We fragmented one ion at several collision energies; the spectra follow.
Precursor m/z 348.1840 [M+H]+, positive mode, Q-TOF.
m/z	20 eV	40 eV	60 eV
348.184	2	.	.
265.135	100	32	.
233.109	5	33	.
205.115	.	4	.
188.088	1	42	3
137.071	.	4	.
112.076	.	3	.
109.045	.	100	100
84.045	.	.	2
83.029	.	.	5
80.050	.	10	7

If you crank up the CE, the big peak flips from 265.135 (C14H18FN2O2+) to 109.045 (C7H6F+).
FORMULA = C17H22FN5O2
SMILES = COC1CC(c2nncn2C)N(CC(=O)NCc2ccccc2F)C1
